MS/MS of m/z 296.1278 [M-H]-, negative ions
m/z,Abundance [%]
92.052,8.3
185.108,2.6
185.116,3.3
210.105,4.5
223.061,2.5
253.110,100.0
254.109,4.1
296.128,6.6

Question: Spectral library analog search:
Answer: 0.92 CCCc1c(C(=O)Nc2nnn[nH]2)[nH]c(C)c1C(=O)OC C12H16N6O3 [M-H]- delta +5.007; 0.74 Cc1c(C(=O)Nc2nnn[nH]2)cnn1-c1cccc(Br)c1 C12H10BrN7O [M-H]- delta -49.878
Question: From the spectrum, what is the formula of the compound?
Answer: C14H15N7O
Question: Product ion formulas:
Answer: 210.105 C13H12N3-, 92.052 C6H6N-
Question: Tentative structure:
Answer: CCCc1c(C(=O)Nc2nnn[nH]2)cnn1-c1ccccc1
Question: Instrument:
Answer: Bruker timsTOF Pro 2
Question: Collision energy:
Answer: 20/40/60 eV combined
Question: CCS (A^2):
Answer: 171.8
